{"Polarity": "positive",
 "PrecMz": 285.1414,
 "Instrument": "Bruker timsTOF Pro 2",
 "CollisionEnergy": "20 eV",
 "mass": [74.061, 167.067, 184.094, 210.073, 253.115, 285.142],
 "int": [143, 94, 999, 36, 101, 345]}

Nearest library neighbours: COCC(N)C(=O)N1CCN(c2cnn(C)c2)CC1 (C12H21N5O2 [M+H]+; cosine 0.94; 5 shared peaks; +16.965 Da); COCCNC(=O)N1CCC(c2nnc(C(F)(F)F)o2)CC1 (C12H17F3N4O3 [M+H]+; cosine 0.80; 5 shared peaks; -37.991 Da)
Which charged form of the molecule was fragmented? [M+H]+
What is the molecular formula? C14H18F2N2O2
What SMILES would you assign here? COCC(N)C(=O)N1CCc2c(F)cc(F)cc2C1C
